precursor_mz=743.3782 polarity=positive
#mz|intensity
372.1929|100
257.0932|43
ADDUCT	[2M+H]+
FORMULA	C20H25N3O4
SMILES	Cc1noc(C)c1C(=O)NCc1ccc(C(=O)N2CC(C)OC(C)C2)cc1
INSTRUMENT	Bruker timsTOF Pro 2
COLLISION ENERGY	40 eV
CCS	267.5
